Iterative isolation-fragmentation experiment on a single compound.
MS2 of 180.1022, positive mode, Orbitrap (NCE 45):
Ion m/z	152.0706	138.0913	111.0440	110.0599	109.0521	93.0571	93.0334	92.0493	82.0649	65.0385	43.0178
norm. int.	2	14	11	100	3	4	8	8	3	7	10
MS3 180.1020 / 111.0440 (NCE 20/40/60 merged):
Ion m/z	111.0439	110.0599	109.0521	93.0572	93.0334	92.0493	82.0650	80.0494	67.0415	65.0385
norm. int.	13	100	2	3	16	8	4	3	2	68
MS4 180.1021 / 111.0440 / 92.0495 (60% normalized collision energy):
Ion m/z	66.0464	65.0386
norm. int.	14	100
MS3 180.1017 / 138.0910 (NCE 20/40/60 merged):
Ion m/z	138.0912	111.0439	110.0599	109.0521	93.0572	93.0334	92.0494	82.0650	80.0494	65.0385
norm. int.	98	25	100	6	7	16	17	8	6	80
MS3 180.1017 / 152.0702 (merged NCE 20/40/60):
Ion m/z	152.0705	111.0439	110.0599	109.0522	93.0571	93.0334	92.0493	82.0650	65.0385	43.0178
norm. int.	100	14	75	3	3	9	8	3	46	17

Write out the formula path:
C10H14NO2+, minus C2H2O gives C8H12NO+
C10H14NO2+, minus C2H4 gives C8H10NO2+
Question: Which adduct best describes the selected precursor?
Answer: [M+H]+
Question: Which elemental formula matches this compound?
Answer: C10H13NO2
Question: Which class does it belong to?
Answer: Anilides
Question: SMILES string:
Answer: CCOc1ccc(NC(C)=O)cc1
Question: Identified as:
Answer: phenacetin
